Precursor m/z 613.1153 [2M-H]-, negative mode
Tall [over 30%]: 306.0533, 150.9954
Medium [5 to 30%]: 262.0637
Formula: C15H14ClNO4
Fragments: 306.0533 C15H13ClNO4-, 262.0637 C14H13ClNO2-, 150.9954 C8H4ClO-
Smiles: O=C(O)C1CCCN(C(=O)c2cc3cc(Cl)ccc3o2)C1
Instrument: Bruker timsTOF Pro 2
Collision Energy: stepped 20/40/60 eV
Ccs: 229.1
